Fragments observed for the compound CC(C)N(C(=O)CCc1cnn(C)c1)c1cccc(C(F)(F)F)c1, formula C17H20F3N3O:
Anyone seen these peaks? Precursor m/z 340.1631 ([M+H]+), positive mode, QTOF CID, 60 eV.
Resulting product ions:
68.049	3	C4H6N+
95.060	100	C5H7N2+
109.076	6	C6H9N2+
142.047	2
